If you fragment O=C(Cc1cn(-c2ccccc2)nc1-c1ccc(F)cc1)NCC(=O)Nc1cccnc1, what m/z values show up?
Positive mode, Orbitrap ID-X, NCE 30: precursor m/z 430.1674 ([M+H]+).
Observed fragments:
MEDIUM (5–30 %): [308.120]
LARGE (> 30 %): [95.060 152.082 251.098 279.093]
